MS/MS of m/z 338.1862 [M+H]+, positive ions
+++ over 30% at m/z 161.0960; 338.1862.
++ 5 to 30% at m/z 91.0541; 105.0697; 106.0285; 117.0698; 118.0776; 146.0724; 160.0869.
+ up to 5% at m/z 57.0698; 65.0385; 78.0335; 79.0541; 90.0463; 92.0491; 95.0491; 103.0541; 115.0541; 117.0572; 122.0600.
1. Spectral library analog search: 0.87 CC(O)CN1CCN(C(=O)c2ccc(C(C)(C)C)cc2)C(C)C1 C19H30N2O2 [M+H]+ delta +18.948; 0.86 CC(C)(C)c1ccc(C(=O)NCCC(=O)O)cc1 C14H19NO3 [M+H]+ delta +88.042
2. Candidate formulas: C20H23N3O2 (-0.3 ppm), C10H21F2N9O2 (+0.9 ppm), C12H25ClFN7O (-1.2 ppm), C15H26F3N3S (-3.1 ppm); 14 CHNOPSFCl formulas within 5 ppm
3. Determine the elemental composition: C20H23N3O2
4. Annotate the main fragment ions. 161.0960 C11H13O+; 160.0869 C9H10N3+; 146.0724 C10H10O+; 122.0600 C7H8NO+; 118.0776 C9H10+; 117.0698 C9H9+; 106.0285 C6H4NO+; 79.0541 C6H7+
5. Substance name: 1-(4-tert-butylbenzoyl)-3-methyl-5-(3-pyridinyl)-4,5-dihydro-1H-pyrazol-5-ol
6. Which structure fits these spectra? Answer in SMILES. CC1=NN(C(=O)c2ccc(C(C)(C)C)cc2)C(O)(c2cccnc2)C1
7. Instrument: Orbitrap ID-X, MSn scans merged into one pseudo-MS2
8. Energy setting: stepped or merged NCE 20/30/40/60
